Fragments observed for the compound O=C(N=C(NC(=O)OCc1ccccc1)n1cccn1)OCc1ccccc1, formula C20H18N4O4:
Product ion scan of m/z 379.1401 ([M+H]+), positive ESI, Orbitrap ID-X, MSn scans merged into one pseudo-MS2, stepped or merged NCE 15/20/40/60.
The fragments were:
(41.039, 3) (51.023, 5) (63.023, 5) (65.038, 46) (69.044, 3)[C3H5N2+] (91.054, 100)[C7H7+] (159.092, 5)
